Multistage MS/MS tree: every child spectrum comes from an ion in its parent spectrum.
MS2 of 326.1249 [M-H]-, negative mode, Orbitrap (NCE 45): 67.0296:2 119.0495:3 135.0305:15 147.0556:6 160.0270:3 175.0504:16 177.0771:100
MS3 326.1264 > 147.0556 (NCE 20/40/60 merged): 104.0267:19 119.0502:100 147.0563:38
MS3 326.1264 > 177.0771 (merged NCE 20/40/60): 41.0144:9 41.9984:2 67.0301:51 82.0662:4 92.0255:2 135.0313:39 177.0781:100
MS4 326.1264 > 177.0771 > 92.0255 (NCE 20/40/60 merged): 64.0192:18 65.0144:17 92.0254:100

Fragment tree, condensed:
C16H16N5O3- -(C8H9N3O2)-> C8H7N2O-
FORMULA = C16H17N5O3
SMILES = COc1cccc(-c2nnc(NC(=O)c3ccnn3C(C)C)o2)c1
